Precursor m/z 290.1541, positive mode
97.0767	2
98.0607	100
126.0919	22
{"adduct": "[M+H]+", "formula": "C12H23N3O3S", "precursor_ion": "C12H24N3O3S+", "fragments": "126.0919 C7H12NO+; 98.0607 C5H8NO+", "rdbe": "3", "smiles": "CS(=O)(=O)N1CCN(CCNC(=O)C2CCC2)CC1", "instrument": "Bruker timsTOF Pro 2", "collision_energy": "60 eV", "ccs": "168.1"}
